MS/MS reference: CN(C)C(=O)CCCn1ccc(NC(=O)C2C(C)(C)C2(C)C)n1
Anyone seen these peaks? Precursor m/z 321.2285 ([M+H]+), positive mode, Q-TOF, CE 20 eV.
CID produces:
# dominant
114.092; 197.141
# intermediate
125.097; 321.230; 152.083
# minor
276.171; 72.045
